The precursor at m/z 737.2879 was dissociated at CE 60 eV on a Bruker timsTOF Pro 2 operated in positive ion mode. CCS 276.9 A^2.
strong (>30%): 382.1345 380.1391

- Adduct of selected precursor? [2M+Na]+
- Based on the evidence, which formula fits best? C21H24ClNO2
